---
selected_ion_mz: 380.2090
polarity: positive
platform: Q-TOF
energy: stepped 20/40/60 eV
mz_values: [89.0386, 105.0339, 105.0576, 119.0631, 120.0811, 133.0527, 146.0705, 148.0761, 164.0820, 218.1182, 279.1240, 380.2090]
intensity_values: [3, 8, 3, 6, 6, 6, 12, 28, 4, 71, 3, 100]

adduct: [M+H]+
formula: C21H25N5O2
smiles: c1cc(C(=O)Nc2ncnc3[nH]c(C)c(C)c23)ccc1CN(C)C(=O)C(C)C
